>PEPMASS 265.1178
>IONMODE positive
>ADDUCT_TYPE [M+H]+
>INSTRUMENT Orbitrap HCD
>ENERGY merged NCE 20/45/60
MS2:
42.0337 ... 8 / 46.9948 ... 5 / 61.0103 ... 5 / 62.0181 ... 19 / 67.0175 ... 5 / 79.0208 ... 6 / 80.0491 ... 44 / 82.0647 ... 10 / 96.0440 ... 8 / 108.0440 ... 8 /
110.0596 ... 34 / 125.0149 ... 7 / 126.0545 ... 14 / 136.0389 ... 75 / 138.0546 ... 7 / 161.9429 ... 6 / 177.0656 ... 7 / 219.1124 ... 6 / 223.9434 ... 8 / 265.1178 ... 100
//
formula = C13H16N2O4
smiles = Cn1ccc(C(=O)N2CCC(C(=O)O)CC2)cc1=O
